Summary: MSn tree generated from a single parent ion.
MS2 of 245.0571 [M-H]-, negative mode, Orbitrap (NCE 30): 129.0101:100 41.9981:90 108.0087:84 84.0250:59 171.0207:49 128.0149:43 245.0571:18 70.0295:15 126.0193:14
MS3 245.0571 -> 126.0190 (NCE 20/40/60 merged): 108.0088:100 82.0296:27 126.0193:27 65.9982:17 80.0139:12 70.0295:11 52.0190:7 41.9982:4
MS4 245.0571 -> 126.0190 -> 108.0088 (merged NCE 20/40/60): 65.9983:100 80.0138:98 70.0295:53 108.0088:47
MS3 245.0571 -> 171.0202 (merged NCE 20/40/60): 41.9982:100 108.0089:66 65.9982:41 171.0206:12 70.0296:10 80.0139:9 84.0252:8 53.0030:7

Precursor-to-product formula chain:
C9H10FN2O5- -(FH7O3)-> C9H3N2O2-
FORMULA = C9H11FN2O5
CLASS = Nucleosides, nucleotides, and analogues > 5-deoxyribonucleosides
NAME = doxifluridine
SMILES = CC1OC(n2cc(F)c(=O)[nH]c2=O)C(O)C1O
